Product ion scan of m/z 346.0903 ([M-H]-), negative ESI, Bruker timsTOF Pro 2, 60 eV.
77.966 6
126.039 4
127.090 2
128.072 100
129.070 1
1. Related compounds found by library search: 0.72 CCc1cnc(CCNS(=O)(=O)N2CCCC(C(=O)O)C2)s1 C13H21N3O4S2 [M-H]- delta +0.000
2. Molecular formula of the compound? C13H21N3O4S2
3. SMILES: CCc1cnc(CCNS(=O)(=O)N2CCC(C(=O)O)CC2)s1
4. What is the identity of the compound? 1-{[2-(5-ethyl-1,3-thiazol-2-yl)ethyl]sulfamoyl}piperidine-4-carboxylic acid
